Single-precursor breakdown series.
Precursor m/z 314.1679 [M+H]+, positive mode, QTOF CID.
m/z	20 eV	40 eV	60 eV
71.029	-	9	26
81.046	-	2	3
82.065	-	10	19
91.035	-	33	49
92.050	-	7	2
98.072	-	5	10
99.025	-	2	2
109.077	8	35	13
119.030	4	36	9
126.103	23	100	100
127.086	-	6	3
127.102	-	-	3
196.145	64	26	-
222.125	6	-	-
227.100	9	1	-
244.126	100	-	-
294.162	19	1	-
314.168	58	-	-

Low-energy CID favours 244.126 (C11H16F2N3O+), whereas high-energy CID favours 126.103 (C6H12N3+).
FRAGMENTS: 294.162 C15H21FN3O2+; 244.126 C11H16F2N3O+; 196.145 C10H18N3O+; 126.103 C6H12N3+; 119.030 C5H5F2O+; 91.035 C4H5F2+; 82.065 C5H8N+; 71.029 C4H4F+
FORMULA: C15H21F2N3O2
SMILES: CC(C)c1nc(C2CCN(C(=O)C3CC3C(F)F)CC2)no1
